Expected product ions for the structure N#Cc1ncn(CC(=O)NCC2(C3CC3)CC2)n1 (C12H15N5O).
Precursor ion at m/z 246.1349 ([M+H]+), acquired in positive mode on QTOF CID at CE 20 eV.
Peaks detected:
246.135|1.00
95.086|0.60
110.098|0.12
152.108|0.11
93.071|0.05
81.071|0.03
107.088|0.02
152.057|0.02
124.112|0.02
82.066|0.02
